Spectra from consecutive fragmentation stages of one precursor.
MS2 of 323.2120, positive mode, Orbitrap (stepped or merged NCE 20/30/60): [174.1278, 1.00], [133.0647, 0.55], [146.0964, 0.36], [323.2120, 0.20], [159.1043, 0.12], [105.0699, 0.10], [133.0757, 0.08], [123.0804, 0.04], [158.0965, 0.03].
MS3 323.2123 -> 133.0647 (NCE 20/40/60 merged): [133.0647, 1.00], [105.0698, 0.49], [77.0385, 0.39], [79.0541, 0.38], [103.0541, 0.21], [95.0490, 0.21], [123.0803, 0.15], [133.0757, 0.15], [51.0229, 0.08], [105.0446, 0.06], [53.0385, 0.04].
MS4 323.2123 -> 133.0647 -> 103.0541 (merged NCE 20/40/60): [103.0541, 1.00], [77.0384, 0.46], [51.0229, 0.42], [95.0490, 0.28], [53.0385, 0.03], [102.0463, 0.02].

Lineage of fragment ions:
C21H27N2O+ -(C12H18N2)-> C9H9O+ -(CH2O)-> C8H7+
Which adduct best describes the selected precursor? [M+H]+
So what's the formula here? C21H26N2O
Assigned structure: Cc1ccc(C(=O)NCCc2ccc3c(c2)CCCN3C)cc1C
